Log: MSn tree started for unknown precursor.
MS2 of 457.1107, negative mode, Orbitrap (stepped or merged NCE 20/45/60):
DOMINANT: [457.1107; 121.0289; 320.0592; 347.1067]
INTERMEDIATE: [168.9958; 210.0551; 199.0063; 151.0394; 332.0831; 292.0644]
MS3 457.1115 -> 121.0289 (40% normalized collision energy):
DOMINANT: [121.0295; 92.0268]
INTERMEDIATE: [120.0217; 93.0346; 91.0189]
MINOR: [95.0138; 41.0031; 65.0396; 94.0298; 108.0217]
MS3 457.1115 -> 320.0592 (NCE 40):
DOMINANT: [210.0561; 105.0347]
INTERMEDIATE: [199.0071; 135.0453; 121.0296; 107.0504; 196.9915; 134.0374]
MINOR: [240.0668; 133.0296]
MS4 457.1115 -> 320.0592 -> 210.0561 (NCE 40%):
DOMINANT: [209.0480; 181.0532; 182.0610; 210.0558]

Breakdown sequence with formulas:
C19H25N2O7S2- -(C12H20N2O5S2)-> C7H5O2-
C19H25N2O7S2- -(C4H11NO2S)-> C15H14NO5S-
adduct	[M-H]-
formula	C19H26N2O7S2
smiles	N(c1cc(S(=O)(=O)N(CC)CC)ccc1OC)S(=O)(=O)c1cc(OC)ccc1OC
